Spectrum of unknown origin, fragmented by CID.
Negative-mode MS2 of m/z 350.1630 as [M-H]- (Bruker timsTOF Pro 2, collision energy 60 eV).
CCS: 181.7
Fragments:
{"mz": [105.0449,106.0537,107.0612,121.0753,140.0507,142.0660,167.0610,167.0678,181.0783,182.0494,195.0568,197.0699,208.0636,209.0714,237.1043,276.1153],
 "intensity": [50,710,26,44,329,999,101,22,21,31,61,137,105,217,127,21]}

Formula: C19H21N5O2
Smiles: N1(C(=O)c2c[nH]cc2-c2ccccc2)CC(OC)C(c2cn(C)nn2)C1
